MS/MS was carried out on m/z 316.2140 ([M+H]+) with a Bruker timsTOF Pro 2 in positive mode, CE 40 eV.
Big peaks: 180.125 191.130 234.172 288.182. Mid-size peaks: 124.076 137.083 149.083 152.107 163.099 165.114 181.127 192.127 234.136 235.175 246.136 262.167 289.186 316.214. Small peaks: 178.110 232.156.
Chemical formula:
C17H25N5O
Structure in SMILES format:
C1CCC1C(=O)N1CCN(c2cc(NCC3CC3)ncn2)CC1
